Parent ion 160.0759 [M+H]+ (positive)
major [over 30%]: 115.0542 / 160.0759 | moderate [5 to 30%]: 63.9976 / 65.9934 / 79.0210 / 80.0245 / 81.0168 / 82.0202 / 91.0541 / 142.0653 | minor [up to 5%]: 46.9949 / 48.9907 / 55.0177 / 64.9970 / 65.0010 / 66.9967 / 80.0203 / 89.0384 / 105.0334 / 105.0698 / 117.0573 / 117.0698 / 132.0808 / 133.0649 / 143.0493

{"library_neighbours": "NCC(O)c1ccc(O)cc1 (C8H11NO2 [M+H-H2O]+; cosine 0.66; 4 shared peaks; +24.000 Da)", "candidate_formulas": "C10H9NO (+1.3 ppm)", "formula": "C10H9NO", "diagnostic_ions": "105.0334 = benzoyl; 91.0541 = benzyl/tropylium", "class": "Indanes / Indanones", "name": "Drinidene", "smiles": "C1(=CN)Cc2ccccc2C1=O", "instrument": "Orbitrap ID-X", "collision_energy": "stepped or merged NCE 20/45/60"}
